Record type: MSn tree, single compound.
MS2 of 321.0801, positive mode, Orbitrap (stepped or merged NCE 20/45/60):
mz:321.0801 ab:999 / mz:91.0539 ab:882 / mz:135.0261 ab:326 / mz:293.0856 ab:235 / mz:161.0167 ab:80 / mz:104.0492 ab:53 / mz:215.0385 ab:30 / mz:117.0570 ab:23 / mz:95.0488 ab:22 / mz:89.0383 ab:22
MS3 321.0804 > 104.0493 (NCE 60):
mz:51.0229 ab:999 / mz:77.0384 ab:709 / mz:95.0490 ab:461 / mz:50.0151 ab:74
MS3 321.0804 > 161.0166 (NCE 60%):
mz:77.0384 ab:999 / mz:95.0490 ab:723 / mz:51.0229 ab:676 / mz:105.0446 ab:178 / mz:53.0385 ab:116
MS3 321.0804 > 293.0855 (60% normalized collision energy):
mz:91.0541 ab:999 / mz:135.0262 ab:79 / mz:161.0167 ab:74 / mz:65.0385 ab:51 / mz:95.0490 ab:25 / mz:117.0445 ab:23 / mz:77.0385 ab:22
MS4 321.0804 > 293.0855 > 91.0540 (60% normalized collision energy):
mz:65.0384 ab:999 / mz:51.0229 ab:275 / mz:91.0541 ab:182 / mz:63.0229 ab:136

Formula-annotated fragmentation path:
C17H13N4OS+ -(CO)-> C16H13N4S+ -(C9H6N4S)-> C7H7+
1. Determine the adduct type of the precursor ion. [M+H]+
2. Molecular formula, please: C17H12N4OS
3. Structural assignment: O=c1c(-c2ccccc2)nnc2sc(Cc3ccccc3)nn12
